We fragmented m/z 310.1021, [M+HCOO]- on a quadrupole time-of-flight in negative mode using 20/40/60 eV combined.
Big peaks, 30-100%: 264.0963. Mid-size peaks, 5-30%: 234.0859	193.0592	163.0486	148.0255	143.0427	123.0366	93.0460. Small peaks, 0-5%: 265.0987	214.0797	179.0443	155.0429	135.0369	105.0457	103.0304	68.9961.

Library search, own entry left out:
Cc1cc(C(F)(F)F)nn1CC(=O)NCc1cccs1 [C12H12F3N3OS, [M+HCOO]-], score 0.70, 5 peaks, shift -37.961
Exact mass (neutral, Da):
265.1038
Formula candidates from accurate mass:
C10H14F3N3O2 (+0.3 ppm), C5H15ClF3N7 (+3.6 ppm), C10H20ClN3OS (+8.8 ppm); 16 CHNOPSFCl formulas within 10 ppm
Proposed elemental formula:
C10H14F3N3O2
Main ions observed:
264.0963 C10H13F3N3O2-; 193.0592 C7H8F3N2O-; 143.0427 C6H5F2N2-
Structure, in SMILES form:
FC(F)(F)c1nn(CC(=O)NCC)cc1CCO
